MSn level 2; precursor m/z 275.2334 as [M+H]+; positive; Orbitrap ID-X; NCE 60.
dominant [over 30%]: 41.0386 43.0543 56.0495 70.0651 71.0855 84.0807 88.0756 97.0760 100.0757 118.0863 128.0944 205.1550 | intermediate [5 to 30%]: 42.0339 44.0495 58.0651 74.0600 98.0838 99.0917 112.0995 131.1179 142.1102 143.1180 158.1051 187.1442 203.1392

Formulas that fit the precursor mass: C14H30N2O3 (+1.8 ppm). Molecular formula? C14H30N2O3. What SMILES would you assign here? C(C)(C)(CC)OCC(O)CN1CCN(CCO)CC1.
